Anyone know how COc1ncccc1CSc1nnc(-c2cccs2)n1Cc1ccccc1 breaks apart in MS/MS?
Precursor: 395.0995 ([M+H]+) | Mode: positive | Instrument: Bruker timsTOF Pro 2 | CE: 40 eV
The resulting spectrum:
92.0500/100 = C6H6N+|122.0606/74 = C7H8NO+|94.0656/17 = C6H8N+|91.0546/9 = C7H7+|65.0393/2
Collision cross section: 189.9
